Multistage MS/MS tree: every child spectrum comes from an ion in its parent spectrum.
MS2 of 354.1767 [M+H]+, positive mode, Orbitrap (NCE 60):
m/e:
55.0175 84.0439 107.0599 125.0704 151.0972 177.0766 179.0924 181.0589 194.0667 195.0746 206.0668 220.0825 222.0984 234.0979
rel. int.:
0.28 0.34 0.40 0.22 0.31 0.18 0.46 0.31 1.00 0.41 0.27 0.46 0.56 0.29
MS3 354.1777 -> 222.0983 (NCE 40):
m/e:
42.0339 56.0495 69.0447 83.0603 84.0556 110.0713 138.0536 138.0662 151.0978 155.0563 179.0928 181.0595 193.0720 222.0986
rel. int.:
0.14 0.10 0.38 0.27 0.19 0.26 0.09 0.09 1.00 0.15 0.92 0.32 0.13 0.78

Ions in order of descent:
C15H24N5O5+ -(C6H12O3)-> C9H12N5O2+
1. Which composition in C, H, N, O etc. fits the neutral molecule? C15H23N5O5
2. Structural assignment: C=CCOCC(O)Cn1c(NCC(C)O)nc2c1c(=O)[nH]c(=O)n2C
